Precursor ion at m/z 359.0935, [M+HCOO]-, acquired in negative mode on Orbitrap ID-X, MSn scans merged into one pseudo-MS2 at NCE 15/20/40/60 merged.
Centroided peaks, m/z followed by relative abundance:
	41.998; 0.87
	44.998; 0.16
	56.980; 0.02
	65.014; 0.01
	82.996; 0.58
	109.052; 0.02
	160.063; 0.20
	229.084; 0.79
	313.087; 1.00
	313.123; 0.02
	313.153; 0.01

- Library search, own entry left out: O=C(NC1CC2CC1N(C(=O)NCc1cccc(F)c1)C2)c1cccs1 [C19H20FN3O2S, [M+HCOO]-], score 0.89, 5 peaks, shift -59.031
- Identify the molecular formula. C14H14N6OS
- Which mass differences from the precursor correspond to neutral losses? CH2O2 (formic acid from the adduct) to 313.087
- Equivalents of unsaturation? 11
- Best-matching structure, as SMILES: O=C(NCCNc1ccc(-n2cccn2)nn1)c1cccs1
